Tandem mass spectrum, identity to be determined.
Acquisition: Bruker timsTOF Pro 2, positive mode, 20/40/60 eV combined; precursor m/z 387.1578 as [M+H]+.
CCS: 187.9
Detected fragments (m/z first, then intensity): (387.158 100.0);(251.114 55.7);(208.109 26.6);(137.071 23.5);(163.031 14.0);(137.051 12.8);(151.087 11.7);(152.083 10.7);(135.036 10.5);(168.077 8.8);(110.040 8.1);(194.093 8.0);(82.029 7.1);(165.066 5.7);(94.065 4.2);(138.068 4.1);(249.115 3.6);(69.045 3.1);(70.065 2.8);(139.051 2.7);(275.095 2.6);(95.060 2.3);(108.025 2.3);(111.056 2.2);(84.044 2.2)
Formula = C18H19FN6O3
Smiles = Cn1c(N2CCC(NC(=O)c3ncc4c(F)cccn34)C2)cc(=O)n(C)c1=O
